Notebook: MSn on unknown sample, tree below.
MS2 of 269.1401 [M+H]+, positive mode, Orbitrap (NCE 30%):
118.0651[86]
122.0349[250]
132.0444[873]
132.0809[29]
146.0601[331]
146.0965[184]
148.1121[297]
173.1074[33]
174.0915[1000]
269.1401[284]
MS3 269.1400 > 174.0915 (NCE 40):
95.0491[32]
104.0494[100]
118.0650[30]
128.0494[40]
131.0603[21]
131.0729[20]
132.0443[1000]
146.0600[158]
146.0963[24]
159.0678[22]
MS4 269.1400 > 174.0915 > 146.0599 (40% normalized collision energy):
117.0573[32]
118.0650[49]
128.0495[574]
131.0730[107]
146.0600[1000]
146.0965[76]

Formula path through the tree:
C15H17N4O+ -(C4H5N3)-> C11H12NO+ -(C2H4)-> C9H8NO+
Give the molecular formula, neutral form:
C15H16N4O
Putative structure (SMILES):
O=C(Nc1cccnn1)N1CCCCc2ccccc21
